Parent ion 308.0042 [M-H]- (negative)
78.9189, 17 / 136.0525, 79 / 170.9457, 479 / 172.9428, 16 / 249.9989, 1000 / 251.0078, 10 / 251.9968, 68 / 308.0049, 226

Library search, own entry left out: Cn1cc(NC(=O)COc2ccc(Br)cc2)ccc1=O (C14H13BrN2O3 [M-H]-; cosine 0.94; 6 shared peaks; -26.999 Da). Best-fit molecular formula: C12H12BrN3O2. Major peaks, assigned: 249.9989 C10H9BrN3-; 170.9457 C6H4BrO-; 136.0525 C6H6N3O-. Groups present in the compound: amide, benzene ring, pyrazole, aryl bromide. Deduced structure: N(C(=O)COc1ccc(Br)cc1)c1cc(C)n[nH]1. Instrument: Bruker timsTOF Pro 2. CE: 20 eV. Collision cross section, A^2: 164.7.
